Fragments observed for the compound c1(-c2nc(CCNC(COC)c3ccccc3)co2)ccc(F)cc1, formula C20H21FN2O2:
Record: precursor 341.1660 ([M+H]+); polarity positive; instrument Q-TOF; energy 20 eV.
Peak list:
135.081 100
164.108 75
341.167 57 C20H22FN2O2+
178.067 52 C10H9FNO+
207.094 29 C11H12FN2O+
309.141 10 C19H18FN2O+
105.070 5 C8H9+
103.055 4 C8H7+
117.071 3
132.081 2 C9H10N+
